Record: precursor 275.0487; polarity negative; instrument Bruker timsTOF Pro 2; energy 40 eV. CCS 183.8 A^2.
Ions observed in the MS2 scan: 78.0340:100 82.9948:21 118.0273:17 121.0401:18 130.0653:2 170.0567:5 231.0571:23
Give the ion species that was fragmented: [M-H]-. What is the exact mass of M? 276.0569. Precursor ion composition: C13H11N2O3S-. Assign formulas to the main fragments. 231.0571 C12H11N2OS-; 121.0401 C6H5N2O-; 118.0273 C7H4NO-; 82.9948 C4H3S-; 78.0340 C5H4N-. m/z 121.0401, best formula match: C6H5N2O-. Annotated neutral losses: CO2 (carbon dioxide) to 231.0571. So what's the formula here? C13H12N2O3S. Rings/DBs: 9. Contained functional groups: carboxylic acid; amide; pyridine; thiophene. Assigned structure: CC(NC(=O)c1ccc(C(=O)O)nc1)c1ccsc1. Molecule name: 5-{[1-(thiophen-3-yl)ethyl]carbamoyl}pyridine-2-carboxylic acid.
